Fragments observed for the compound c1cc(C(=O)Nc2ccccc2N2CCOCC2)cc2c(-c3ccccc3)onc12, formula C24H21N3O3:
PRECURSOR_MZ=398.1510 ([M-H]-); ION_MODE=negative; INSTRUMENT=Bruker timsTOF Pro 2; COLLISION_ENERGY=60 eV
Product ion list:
30-100%: 193.0536 [C13H7NO-] / 194.0612 [C13H8NO-]
5-30%: 117.0457 [C7H5N2-] / 153.0342 / 165.0576 / 166.0654 [C12H8N-] / 192.0456 [C13H6NO-]
0-5%: 311.0836 [C20H11N2O2-]
